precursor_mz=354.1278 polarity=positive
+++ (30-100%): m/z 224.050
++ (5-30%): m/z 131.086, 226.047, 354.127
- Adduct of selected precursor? [M+H]+
- Molecule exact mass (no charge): 353.1198
- Formulas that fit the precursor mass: C19H19N3O2S (+2.1 ppm), C13H22Cl2FN5O (+5.6 ppm), C21H17F2NO2 (-6.3 ppm), C11H18ClF2N7O2 (+7.6 ppm); 80 CHNOPSFCl formulas within 10 ppm
- From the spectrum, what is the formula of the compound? C19H19N3O2S
- MS2 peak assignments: 131.086 C10H11+
- Functional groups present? sulfone, benzene ring, pyrimidine
- Inferred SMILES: CS(=O)(=O)c1ccc2ncnc(NC3CCCc4ccccc43)c2c1
- Instrument: Bruker timsTOF Pro 2
- Energy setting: 20 eV
- CCS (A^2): 188.7
